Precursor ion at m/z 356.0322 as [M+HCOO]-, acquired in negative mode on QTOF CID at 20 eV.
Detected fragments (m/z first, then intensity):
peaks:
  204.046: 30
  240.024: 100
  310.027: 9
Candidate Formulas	C8H14N3O6PS (-0.3 ppm), C12H10ClF4NO2 (+1.2 ppm), C8H11F5NO4P (-1.9 ppm), C15H9N3O3S (-7.9 ppm); 73 CHNOPSFCl formulas within 10 ppm
Formula	C12H10ClF4NO2
Fragments	310.027 C12H9ClF4NO2-, 240.024 C11H8ClFNO2-, 204.046 C11H7FNO2-
Smiles	O=C(c1ccc(F)cc1Cl)N1CCC(O)(C(F)(F)F)C1
Name	1-(2-chloro-4-fluorobenzoyl)-3-(trifluoromethyl)pyrrolidin-3-ol
